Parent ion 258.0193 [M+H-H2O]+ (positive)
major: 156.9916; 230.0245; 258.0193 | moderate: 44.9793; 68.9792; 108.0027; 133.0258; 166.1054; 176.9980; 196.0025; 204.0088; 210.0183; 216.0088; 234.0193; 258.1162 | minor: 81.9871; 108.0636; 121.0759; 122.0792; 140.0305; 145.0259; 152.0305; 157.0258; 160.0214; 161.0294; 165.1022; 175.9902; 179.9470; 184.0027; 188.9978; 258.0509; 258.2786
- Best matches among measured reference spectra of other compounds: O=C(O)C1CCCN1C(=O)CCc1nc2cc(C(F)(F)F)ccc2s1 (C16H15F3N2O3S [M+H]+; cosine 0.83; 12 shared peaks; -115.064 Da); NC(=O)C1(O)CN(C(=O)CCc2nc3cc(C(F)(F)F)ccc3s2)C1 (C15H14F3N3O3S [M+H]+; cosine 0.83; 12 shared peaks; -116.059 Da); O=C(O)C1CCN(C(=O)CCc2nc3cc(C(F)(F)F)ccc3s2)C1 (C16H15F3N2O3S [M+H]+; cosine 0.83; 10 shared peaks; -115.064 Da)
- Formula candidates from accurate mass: C11H8F3NO2S (-0.7 ppm), C16H5NO4 (+2.7 ppm), C8H6F5NO4 (+3.2 ppm); 18 CHNOPSFCl formulas within 5 ppm
- Which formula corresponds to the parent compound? C11H8F3NO2S
- Predicted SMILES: s1c(CCC(=O)O)nc2cc(C(F)(F)F)ccc12
- Which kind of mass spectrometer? Orbitrap ID-X, MSn scans merged into one pseudo-MS2
- Which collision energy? merged NCE 20/40/45/60
